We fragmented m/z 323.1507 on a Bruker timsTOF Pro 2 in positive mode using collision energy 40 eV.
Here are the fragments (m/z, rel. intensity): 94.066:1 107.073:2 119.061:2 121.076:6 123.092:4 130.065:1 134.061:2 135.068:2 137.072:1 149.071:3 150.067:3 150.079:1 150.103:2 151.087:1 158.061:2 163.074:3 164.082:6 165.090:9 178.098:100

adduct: [M+H]+
formula: C18H18N4O2
smiles: Cn1nc2c(cc1=O)CN(Cc1cc(-c3ccccc3)no1)CC2
